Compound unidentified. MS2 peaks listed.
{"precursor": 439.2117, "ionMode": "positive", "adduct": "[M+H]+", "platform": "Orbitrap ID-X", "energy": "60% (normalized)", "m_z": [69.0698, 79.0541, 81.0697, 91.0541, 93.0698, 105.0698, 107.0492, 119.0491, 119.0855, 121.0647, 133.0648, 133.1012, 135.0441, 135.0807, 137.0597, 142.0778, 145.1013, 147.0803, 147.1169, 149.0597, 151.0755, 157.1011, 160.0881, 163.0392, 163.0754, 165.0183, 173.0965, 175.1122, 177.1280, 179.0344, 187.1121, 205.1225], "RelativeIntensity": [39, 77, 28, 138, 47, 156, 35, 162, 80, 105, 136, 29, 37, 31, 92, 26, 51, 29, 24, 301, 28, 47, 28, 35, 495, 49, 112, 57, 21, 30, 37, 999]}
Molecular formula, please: C26H30O6
Structure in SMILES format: O1CC(c2cc(C(C)(C)C=C)c(O)cc2OC)C(=O)c2c1cc(O)c(CC=C(C)C)c2O
What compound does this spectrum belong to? Tomentosanol A
Known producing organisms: Sophora tonkinensis, Sophora tomentosa
